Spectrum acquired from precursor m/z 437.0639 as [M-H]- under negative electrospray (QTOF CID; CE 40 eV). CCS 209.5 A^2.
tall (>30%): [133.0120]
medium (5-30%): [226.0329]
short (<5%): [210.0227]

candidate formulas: C22H18N2O4S2 (+0.9 ppm), C23H14N6S2 (-2.2 ppm), C19H17ClF2N4O2S (-3.9 ppm), C10H19ClF3N8O2PS (-4.1 ppm), C20H17F3N2O2S2 (+6.4 ppm); 349 CHNOPSFCl formulas within 10 ppm
formula: C22H18N2O4S2
groups: amide; sulfone; benzene ring; furan; thiazole
smiles: Cc1ccc(S(C)(=O)=O)cc1NC(=O)c1sc(-c2ccco2)nc1-c1ccccc1
